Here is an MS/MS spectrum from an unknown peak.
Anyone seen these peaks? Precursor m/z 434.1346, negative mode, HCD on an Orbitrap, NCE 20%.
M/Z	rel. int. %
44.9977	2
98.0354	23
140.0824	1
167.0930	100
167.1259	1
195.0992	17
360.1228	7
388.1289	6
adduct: [M+HCOO]-
formula: C17H20ClN7O2
smiles: O=C(Cn1cnnn1)N1CCN(C(=O)NC2CCc3c(Cl)cccc32)CC1
